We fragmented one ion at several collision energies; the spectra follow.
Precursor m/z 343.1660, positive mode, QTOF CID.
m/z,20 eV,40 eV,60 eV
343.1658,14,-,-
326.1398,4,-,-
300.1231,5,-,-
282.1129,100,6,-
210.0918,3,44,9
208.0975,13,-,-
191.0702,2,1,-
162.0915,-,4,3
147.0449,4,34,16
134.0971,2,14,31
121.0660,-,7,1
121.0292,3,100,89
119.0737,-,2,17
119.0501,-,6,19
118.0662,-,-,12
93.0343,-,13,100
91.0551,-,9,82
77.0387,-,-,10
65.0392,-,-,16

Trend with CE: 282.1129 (C17H16NO3+) dominant early, 93.0343 (C6H5O+) dominant late.
{"adduct": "[M+H]+", "fragments": "282.1129 C17H16NO3+, 210.0918 C14H12NO+, 208.0975 C11H14NO3+, 147.0449 C9H7O2+, 134.0971 C9H12N+, 121.0292 C7H5O2+, 119.0737 C8H9N+, 119.0501 C8H7O+", "formula": "C19H22N2O4", "smiles": "Cc1cccc(NC(=O)C(C)Oc2cccc(C(=O)NCCO)c2)c1"}
